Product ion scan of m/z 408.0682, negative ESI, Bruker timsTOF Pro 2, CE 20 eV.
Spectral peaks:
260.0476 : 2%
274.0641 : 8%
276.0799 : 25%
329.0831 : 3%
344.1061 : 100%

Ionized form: [M-H]-. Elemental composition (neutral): C19H20ClNO5S. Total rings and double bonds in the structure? 10. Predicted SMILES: COc1ccc(CNC(=O)C2(S(=O)(=O)c3ccc(Cl)cc3)CC2)cc1OC.
